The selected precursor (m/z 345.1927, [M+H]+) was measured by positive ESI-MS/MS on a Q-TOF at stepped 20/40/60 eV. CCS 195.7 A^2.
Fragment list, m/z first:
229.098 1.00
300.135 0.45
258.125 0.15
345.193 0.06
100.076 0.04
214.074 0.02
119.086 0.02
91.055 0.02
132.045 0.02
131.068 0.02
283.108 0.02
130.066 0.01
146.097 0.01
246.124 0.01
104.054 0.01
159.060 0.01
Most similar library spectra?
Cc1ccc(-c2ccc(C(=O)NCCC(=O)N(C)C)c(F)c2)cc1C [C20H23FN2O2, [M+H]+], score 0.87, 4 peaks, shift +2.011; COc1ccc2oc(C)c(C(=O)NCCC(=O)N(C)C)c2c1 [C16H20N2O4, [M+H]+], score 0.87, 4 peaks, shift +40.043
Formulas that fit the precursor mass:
C13H27F3N4OS (-1.0 ppm), C9H26FN8O3P (+1.4 ppm), C18H24N4O3 (+1.7 ppm), C15H28N4O3S (-8.1 ppm), C11H29N4O6P (+8.6 ppm); 43 CHNOPSFCl formulas within 10 ppm
Chemical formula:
C18H24N4O3
Assign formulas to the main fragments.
300.135 C16H18N3O3+; 258.125 C14H16N3O2+; 229.098 C13H13N2O2+; 100.076 C5H10NO+
Structure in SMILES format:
CC(C)c1cccc(-n2cc(O)c(C(=O)NCCC(=O)N(C)C)n2)c1
